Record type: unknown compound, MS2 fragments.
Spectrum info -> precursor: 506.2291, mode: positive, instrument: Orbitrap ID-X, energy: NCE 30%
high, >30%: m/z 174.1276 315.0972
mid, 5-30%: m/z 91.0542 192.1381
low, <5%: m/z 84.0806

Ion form [M+H]+; neutral M computed as 506.2291 - 1.0073 = 505.2218.
Searched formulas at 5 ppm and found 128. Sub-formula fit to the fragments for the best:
C34H29F2NO +0.2 ppm, 100%
C21H31N9O4S -0.3 ppm, 100%
C29H35N3OS2 -0.7 ppm, 100%
C28H31N3O6 +1.1 ppm, 100%
Coverage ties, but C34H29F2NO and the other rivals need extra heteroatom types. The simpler C28H31N3O6 is right (+1.1 ppm; RDBE 15).
Main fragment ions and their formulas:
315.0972 C16H15N2O5+, loss of C12H17NO
192.1381 C12H18NO+, loss of C16H14N2O5
174.1276 C12H16N+, loss of C16H16N2O6
91.0542 C7H7+, loss of C21H25N3O6; benzyl/tropylium
Annotated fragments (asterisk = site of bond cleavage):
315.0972 *C(=O)C1=C(C)NC(C)=C(C(=O)OC)C1c1cccc([N+](=O)[O-])c1
192.1381 *OC1CCCN(Cc2ccccc2)C1
174.1276 *C1CCCN(Cc2ccccc2)C1
91.0542 *Cc1ccccc1
Compound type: Benzylpiperidines
Record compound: Benidipine [C28H31N3O6] COC(=O)C1=C(C)NC(C)=C(C(=O)OC2CCCN(Cc3ccccc3)C2)C1c1cccc([N+](=O)[O-])c1
